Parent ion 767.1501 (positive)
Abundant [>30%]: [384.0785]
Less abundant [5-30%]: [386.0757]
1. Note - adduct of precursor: [2M+H]+
2. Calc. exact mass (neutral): 383.0707
3. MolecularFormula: C16H18ClN3O4S
4. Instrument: Bruker timsTOF Pro 2
5. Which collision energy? 40 eV
6. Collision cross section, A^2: 265.5
